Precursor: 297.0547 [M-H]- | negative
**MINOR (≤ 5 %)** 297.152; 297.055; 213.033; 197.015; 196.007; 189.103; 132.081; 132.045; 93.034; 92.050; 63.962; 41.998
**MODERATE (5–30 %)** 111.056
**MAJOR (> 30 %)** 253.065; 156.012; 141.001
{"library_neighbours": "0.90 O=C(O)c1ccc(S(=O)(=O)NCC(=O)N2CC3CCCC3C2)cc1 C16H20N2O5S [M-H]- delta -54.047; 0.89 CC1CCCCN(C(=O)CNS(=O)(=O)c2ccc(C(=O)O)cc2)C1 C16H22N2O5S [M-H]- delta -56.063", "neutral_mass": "298.0623", "formula": "C12H14N2O5S", "name": "4-{[(cyclopropylcarbamoyl)methyl]sulfamoyl}benzoic acid", "smiles": "O=C(CNS(=O)(=O)c1ccc(C(=O)O)cc1)NC1CC1", "instrument": "Orbitrap ID-X", "collision_energy": "NCE 30"}
